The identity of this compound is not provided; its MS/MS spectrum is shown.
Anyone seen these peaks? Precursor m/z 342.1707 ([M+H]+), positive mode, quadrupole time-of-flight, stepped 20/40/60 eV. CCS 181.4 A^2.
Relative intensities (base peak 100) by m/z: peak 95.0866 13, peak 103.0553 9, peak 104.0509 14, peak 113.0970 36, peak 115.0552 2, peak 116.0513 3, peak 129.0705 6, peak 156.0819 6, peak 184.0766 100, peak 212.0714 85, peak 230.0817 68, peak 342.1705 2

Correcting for [M+H]+, the parent compound comes out at 342.1707 - 1.0073 = 341.1634 Da.
Exam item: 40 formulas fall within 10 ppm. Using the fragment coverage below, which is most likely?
C20H23NO4 +2.1 ppm, 100%
C12H27N3O6S +4.0 ppm, 89%
C16H19N7O2 +10.0 ppm, 100%
Fragments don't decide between C20H23NO4 and C16H19N7O2 here. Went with C20H23NO4 (+2.1 ppm, RDBE 10).
Working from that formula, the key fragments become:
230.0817 C13H12NO3+, loss of C7H12O
212.0714 C13H10NO2+, loss of C7H14O2
184.0766 C12H10NO+, loss of C8H14O3
156.0819 C11H10N+, loss of C9H14O4
116.0513 C8H6N+, loss of C12H18O4
113.0970 C7H13O+, loss of C13H11NO3
95.0866 C7H11+, loss of C13H13NO4
Cleavage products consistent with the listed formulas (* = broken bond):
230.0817 *OC(=O)c1nc(-c2ccccc2)oc1C1CC1
212.0714 *C(=O)c1nc(-c2ccccc2)oc1C1CC1
184.0766 *c1nc(-c2ccccc2)oc1C1CC1
113.0970 *C(C)C1CCOCC1
We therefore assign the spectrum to CC(OC(=O)c1nc(-c2ccccc2)oc1C1CC1)C1CCOCC1, a compound of formula C20H23NO4.
Mirror-image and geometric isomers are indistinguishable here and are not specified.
